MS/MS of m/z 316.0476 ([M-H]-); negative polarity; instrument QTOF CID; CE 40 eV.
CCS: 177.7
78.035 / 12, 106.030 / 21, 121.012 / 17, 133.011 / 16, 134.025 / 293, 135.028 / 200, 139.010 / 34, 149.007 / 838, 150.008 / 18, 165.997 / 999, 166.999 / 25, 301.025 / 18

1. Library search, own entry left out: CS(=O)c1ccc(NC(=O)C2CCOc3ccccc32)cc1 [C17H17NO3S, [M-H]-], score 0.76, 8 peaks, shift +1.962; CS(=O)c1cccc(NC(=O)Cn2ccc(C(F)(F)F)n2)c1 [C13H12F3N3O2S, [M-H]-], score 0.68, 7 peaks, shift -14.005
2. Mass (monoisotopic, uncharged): 317.0544
3. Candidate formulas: C16H15NO2S2 (+1.4 ppm), C10H21Cl2N3S2 (-1.6 ppm), C10H12ClF4N3O2 (-1.7 ppm), C14H6F3N5O (+7.7 ppm), C16H7F4N3 (-8.6 ppm); 66 CHNOPSFCl formulas within 10 ppm
4. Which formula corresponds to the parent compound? C16H15NO2S2
5. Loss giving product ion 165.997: C9H10S
6. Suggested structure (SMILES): c12ccccc1C(C(=O)Nc1ccc(S(C)=O)cc1)CS2
